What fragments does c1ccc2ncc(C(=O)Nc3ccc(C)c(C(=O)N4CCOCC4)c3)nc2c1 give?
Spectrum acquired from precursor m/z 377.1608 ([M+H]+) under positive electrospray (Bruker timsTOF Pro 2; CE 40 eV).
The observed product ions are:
129.0452[100],
235.0869[90],
262.0984[7],
290.0927[64],
359.1504[11]
